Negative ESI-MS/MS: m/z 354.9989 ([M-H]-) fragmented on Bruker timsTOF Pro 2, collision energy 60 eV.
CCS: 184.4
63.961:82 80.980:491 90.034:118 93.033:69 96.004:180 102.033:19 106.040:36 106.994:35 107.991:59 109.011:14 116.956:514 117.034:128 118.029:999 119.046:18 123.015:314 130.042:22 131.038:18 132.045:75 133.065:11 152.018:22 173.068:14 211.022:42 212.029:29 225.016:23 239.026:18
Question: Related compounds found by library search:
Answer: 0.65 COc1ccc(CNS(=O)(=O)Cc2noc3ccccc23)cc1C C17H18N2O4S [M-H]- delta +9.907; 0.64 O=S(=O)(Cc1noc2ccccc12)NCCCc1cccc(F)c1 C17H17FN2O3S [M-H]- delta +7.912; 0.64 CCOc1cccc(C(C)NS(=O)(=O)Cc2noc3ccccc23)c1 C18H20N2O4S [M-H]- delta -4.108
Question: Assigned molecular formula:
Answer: C14H13ClN2O3S2
Question: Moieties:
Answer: sulfonamide, benzene ring, thiophene, aryl chloride
Question: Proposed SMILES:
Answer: s1c(Cl)ccc1C(C)NS(=O)(=O)Cc1noc2ccccc12
